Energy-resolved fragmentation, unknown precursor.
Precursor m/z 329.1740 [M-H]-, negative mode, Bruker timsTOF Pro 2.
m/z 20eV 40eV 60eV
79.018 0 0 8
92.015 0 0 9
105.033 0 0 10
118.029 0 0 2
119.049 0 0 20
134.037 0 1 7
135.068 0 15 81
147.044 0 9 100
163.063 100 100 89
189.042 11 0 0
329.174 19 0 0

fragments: 189.042 C8H5N4O2-, 163.063 C7H7N4O-, 135.068 C6H7N4-
formula: C16H22N6O2
smiles: O=C(NCc1nc(-c2ccco2)n[nH]1)NCC1CCN(C2CC2)C1
